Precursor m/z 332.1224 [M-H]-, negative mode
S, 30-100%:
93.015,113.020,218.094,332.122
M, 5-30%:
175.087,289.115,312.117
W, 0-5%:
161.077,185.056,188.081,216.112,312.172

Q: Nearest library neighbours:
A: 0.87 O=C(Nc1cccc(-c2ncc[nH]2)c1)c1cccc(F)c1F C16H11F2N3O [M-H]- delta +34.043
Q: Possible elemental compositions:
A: C17H17F2N3O2 (+2.4 ppm), C12H18ClF2N7 (+4.9 ppm), C11H22ClF2N3O4 (+9.0 ppm); 54 CHNOPSFCl formulas within 10 ppm
Q: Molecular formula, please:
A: C17H17F2N3O2
Q: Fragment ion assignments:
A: 218.094 C11H12N3O2-; 113.020 C6H3F2-; 93.015 C6H2F-
Q: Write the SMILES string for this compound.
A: O=C(N)CN(C)C(=O)c1cccc(NCc2cc(F)ccc2F)c1
Q: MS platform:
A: Bruker timsTOF Pro 2
Q: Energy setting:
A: stepped 20/40/60 eV
Q: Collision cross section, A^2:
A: 175.2
